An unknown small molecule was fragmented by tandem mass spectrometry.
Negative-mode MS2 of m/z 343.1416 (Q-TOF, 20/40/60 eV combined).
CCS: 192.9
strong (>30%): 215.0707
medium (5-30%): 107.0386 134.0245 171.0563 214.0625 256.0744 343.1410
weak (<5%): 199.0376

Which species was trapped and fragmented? [M-H]-. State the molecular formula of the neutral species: C17H20N4O4. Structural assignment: Cn1cc(C(=O)Nc2ccc(OCC(=O)N3CCOCC3)cc2)cn1. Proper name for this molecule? 1-methyl-N-{4-[2-(morpholin-4-yl)-2-oxoethoxy]phenyl}-1H-pyrazole-4-carboxamide.
